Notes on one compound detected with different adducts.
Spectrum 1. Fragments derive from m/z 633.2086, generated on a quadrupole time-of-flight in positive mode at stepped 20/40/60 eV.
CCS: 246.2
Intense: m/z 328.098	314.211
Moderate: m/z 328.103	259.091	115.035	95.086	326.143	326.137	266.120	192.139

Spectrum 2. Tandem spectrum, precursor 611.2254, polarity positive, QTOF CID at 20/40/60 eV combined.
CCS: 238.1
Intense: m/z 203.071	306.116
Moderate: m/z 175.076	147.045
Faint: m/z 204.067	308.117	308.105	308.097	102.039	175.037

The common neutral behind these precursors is 305.1097 from 633.2086 as [2M+Na]+; 305.1091 from 611.2254 as [2M+H]+.
Q: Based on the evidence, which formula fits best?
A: C16H19NO3S
Q: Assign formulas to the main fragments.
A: from the [2M+H]+ precursor, 306.116 C16H20NO3S+; 203.071 C12H11O3+; 175.076 C11H11O2+; 147.045 C9H7O2+
Q: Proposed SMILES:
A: CCOc1ccc2c(c1)C=C(C(=O)N1CCSCC1)CO2
